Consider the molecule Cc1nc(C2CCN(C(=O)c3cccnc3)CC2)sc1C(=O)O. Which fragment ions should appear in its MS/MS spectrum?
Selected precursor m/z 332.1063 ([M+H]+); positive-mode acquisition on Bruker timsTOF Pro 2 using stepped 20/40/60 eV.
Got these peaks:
106.029:100.0 "C6H4NO+";332.107:94.2 "C16H18N3O3S+";78.034:78.1 "C5H4N+";288.117:35.5 "C15H18N3OS+";108.045:22.0 "C6H6NO+";314.096:21.2 "C16H16N3O2S+";80.050:9.8 "C5H6N+";82.065:4.1 "C5H8N+"
